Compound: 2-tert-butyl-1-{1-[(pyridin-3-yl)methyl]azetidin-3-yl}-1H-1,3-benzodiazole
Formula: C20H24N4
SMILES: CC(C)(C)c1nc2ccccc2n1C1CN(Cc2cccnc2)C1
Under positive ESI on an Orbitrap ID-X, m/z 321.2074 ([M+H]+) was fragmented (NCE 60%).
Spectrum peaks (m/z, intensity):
42.034 [5](C2H4N+) 65.038 [8] 92.049 [100](C6H6N+) 106.065 [15](C7H8N+)
110.060 [3] 120.080 [2](C8H10N+) 121.076 [4](C7H9N2+)
